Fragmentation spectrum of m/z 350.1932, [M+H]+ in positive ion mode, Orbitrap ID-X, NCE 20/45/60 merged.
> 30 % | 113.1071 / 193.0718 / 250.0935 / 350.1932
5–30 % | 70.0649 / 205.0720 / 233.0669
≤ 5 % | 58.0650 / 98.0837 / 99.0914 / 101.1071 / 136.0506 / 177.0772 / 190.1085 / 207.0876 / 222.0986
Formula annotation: C15H23N7O3
Groups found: amide, tertiary amine, piperazine, imidazole, pyrimidine
Identify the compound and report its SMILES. CN1CCN(Cc2nc3c(c(=O)n(C)c(=O)n3C)n2CC(N)=O)CC1
